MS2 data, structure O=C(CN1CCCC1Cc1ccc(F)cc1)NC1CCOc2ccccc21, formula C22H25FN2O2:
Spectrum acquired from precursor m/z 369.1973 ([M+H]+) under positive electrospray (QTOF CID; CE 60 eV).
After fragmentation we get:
intense, >30%: 105.0701 / 133.0651
moderate, 5-30%: 79.0544 / 103.0546 / 77.0388 / 109.0451
faint, <5%: 192.1180 / 115.0547 / 91.0541
Ion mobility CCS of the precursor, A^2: 188.9
